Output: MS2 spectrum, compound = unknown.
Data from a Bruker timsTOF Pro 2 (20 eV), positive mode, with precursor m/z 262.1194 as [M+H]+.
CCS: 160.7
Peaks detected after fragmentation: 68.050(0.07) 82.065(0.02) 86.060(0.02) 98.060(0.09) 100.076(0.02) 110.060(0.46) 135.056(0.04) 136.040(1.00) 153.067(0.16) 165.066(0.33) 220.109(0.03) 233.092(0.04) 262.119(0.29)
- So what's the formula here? C13H15N3O3
- Functional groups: amide, methoxy, pyridine
- Structural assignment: COc1ncccc1C(=O)NCc1c(C)noc1C
